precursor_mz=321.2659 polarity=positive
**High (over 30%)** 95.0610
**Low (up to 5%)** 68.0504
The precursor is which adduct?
[M+H]+
Neutral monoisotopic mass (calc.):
320.2576
Formula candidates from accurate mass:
C15H33FN4O2 (-0.4 ppm), C16H37N2O2P (-2.0 ppm), C17H37ClN2O (-2.6 ppm), C18H32N4O (+3.2 ppm), C17H36O5 (+7.3 ppm); 7 CHNOPSFCl formulas within 10 ppm
From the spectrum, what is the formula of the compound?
C18H32N4O
Peak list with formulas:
95.0610 C5H7N2+
Which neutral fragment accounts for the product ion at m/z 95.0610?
C13H26N2O
Sum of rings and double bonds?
5
Proposed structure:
Cn1cc(CN2CCCN(CC(O)C3CCCCC3)CC2)cn1
What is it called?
1-cyclohexyl-2-{4-[(1-methyl-1H-pyrazol-4-yl)methyl]-1,4-diazepan-1-yl}ethan-1-ol
Which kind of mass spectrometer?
Bruker timsTOF Pro 2
CE:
60 eV
CCS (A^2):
182.5
